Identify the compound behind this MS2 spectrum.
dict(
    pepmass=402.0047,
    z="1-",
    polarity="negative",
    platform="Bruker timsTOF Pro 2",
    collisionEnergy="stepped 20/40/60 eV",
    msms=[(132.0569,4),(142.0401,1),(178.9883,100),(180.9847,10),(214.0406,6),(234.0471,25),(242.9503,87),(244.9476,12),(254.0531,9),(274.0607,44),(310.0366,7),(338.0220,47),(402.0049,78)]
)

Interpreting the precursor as [M-H]- gives M = 402.0047 + 1.0073, i.e. 403.0120 Da.
Of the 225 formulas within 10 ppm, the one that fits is C14H9ClF3N5O2S (+0.5 ppm, RDBE 11).
Top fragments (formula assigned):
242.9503 C7H3ClF3O2S-, loss of C7H5N5
178.9883 C7H3ClF3-, loss of C7H5N5O2S
Substructure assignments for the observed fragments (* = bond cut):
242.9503 *S(=O)(=O)c1cc(C(F)(F)F)ccc1Cl
178.9883 *c1cc(C(F)(F)F)ccc1Cl
Matched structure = 2-chloro-N-[2-(1H-1,2,3,4-tetrazol-1-yl)phenyl]-5-(trifluoromethyl)benzene-1-sulfonamide, C14H9ClF3N5O2S, O=S(=O)(Nc1ccccc1-n1cnnn1)c1cc(C(F)(F)F)ccc1Cl
